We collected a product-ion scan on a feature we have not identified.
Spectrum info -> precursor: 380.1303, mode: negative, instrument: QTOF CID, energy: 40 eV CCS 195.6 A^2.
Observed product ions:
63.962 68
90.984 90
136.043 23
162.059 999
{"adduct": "[M+HCOO]-", "formula": "C16H21N3O3S", "groups": "sulfone; nitrile; urea; benzene ring", "smiles": "O=S1(=O)CCC(C)N(C(=O)NCCc2cccc(C#N)c2)CC1"}
